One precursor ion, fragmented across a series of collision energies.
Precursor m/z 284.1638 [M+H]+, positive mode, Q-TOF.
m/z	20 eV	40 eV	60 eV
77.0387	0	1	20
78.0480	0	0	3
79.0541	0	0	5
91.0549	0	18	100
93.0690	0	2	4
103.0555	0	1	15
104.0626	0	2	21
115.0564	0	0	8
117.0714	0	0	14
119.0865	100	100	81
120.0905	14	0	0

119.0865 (C9H11+) dominates at low energy and 91.0549 (C7H7+) at high energy.
formula: C18H21NO2
smiles: Cc1ccc(CNC(Cc2ccccc2)C(=O)O)c(C)c1
